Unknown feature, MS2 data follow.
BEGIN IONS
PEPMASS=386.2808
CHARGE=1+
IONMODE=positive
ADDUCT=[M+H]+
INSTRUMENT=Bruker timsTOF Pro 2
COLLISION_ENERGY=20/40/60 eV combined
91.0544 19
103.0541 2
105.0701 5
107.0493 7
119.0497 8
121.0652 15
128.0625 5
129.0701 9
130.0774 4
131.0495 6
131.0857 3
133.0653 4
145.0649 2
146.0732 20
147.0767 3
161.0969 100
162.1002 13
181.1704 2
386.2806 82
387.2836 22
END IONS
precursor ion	C23H36N3O2+
fragments	161.0969 C11H13O+; 129.0701 C10H9+; 121.0652 C8H9O+; 119.0497 C8H7O+; 91.0544 C7H7+
diagnostic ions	91.0544 = benzyl/tropylium
formula	C23H35N3O2
rdbe	8
smiles	C1(C(NC(=O)CN2CCN(C3CCC3)CC(C)C2)c2ccc(OC)cc2)CC1
